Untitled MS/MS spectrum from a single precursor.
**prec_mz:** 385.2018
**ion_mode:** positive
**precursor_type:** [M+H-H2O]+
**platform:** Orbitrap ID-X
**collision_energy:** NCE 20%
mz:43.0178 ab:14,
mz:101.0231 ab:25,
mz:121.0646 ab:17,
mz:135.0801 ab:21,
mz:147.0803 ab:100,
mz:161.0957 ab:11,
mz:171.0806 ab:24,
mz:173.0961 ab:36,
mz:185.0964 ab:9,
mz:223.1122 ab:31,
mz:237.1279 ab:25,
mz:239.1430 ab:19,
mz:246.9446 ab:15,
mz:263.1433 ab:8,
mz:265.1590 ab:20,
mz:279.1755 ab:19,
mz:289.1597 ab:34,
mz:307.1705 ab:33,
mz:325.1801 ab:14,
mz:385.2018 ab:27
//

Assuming [M+H-H2O]+, subtracting the adduct gives 385.2018 + 17.0033 = 402.2051 Da for the neutral.
Mass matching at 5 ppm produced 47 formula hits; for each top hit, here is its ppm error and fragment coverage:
C16H30N6O4S +0.4 ppm, 90%
C24H26N4O2 -1.2 ppm, 82%
C23H30O6 +2.1 ppm, 90%
C21H27FN4O3 -4.1 ppm, 92%
Fragment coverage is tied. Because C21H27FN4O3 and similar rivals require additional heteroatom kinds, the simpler C23H30O6 is chosen (+2.1 ppm; RDBE 9).
With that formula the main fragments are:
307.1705 C21H23O2+, loss of C2H6O3
289.1597 C21H21O+, loss of C2H8O4
223.1122 C16H15O+, loss of C7H14O4
173.0961 C12H13O+, loss of C11H16O4
147.0803 C10H11O+, loss of C13H18O4
What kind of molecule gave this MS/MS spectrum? Lipids and lipid-like molecules > Steroids and steroid derivatives > Pregnane steroids
Organism(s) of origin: Rehmannia glutinosa
Which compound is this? prednisolone acetate, C23H30O6, SMILES CC(=O)OCC(=O)C1(O)CCC2C3CCC4=CC(=O)C=CC4(C)C3C(O)CC21C.
